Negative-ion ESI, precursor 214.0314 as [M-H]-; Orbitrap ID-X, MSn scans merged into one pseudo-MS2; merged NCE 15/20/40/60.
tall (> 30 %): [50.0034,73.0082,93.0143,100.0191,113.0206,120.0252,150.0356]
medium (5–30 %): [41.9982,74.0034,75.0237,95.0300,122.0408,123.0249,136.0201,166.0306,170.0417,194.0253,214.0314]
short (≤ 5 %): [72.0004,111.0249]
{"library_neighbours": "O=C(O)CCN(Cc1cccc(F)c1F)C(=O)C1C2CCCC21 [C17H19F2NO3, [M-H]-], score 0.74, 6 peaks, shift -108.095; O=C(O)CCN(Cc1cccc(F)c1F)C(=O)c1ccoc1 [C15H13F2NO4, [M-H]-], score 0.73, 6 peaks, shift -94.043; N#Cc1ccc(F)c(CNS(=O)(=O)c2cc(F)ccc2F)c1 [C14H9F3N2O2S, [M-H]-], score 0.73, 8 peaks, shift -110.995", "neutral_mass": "215.0394", "candidate_formulas": "C6H14ClNO3S (+1.8 ppm), C7H9F4NS (-2.4 ppm), C5H14NO4PS (+2.6 ppm), C9H7F2NO3 (-3.4 ppm); 8 CHNOPSFCl formulas within 5 ppm", "formula": "C9H7F2NO3", "fragments": "150.0356 C8H5FNO-, 120.0252 C7H3FN-, 113.0206 C6H3F2-, 93.0143 C6H2F-, 73.0082 C6H-", "diagnostic_ions": "41.9982 = cyanate", "smiles": "O=C(O)CNC(=O)c1ccc(F)cc1F"}
